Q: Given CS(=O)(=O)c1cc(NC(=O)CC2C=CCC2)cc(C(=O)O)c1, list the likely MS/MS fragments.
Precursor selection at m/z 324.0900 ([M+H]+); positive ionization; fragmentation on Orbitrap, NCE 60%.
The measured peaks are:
55.0540; 468
65.0383; 104
67.0539; 999
79.0540; 155
81.0696; 302
83.0852; 106
92.0254; 80
120.0804; 415
137.0468; 177
199.0054; 66
203.0931; 56
